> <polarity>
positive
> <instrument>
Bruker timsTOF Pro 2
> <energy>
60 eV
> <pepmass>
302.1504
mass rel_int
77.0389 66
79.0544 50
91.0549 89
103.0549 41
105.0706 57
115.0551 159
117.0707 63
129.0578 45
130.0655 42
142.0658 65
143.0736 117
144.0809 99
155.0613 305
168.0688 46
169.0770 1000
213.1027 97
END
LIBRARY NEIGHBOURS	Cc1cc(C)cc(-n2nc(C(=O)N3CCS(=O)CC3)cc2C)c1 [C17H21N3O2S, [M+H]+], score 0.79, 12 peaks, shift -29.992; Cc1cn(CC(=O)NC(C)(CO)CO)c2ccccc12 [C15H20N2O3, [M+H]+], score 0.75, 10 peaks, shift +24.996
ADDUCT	[M+H]+
FORMULA	C16H19N3O3
FRAGMENTS	213.1027 C13H13N2O+; 169.0770 C11H9N2+; 105.0706 C8H9+; 91.0549 C7H7+; 77.0389 C6H5+
SMILES	C(C)(OC(=O)c1cc(C)n(-c2cc(C)cc(C)c2)n1)C(N)=O
